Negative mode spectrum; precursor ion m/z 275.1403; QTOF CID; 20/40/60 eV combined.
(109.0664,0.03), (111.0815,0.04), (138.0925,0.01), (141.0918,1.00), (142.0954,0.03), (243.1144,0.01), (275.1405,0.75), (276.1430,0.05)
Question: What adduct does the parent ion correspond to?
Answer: [M-H]-
Question: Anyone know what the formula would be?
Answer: C15H20N2O3
Question: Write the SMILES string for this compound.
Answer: COC(=O)C1(CNC(=O)c2ccncc2)CCCCC1
Question: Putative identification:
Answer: methyl 1-{[(pyridin-4-yl)formamido]methyl}cyclohexane-1-carboxylate
